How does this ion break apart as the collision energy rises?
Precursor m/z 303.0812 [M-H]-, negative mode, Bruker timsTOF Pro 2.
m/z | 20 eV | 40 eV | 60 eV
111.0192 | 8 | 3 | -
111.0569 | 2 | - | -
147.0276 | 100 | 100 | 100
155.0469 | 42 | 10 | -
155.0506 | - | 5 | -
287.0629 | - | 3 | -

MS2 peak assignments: 155.0469 C6H7N2O3-, 147.0276 C9H7S-. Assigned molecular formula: C15H16N2O3S. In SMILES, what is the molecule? Cc1ccc2sc(C(=O)N3CCOCC3C(N)=O)cc2c1.
